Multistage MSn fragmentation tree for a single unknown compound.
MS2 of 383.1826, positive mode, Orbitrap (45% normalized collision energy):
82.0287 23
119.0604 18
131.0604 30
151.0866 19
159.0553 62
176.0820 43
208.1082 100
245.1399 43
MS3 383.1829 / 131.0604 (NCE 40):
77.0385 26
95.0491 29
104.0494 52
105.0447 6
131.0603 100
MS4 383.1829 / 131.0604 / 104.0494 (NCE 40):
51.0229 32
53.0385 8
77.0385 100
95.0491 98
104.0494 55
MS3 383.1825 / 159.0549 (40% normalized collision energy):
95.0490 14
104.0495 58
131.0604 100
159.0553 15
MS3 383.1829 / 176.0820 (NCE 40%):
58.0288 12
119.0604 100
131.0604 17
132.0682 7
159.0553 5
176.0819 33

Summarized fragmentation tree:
C19H23N6O3+, minus C11H16N4O3 gives C8H7N2+, minus CHN gives C7H6N+
C19H23N6O3+, minus C10H16N4O2 gives C9H7N2O+
C19H23N6O3+, minus C10H13N3O2 gives C9H10N3O+
What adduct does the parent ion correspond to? [M+H]+. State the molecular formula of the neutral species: C19H22N6O3. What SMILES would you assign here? n1cn(CC(=O)NC2CCN(c3cc(=O)n(C)c(=O)n3C)C2)c2ccccc12.
